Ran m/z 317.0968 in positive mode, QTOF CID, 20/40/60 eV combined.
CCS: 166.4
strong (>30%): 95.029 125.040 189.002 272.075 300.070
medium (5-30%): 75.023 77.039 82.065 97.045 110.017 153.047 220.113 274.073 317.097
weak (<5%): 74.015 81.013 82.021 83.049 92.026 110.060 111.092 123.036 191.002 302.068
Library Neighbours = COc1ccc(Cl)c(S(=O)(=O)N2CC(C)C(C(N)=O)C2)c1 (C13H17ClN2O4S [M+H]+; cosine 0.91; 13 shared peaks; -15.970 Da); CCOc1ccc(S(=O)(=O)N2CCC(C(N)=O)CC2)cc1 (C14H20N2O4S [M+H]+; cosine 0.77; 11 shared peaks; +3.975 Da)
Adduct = [M+H]+
Neutral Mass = 316.0893
Formula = C13H17FN2O4S
Diagnostic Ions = 77.039 = phenyl
Smiles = COc1cc(S(=O)(=O)N2CC(C)C(C(N)=O)C2)ccc1F
